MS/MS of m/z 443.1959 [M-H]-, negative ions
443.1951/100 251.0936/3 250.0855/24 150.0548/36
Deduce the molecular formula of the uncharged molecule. C27H28N2O4. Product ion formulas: 251.0936 C16H13NO2-, 250.0855 C16H12NO2-, 150.0548 C8H8NO2-. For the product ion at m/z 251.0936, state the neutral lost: C11H14NO2. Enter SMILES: CCOc1ccc(C(CNC(=O)c2cccc(OC)c2)c2c[nH]c3ccccc23)cc1OC. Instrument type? Orbitrap ID-X. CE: NCE 20.
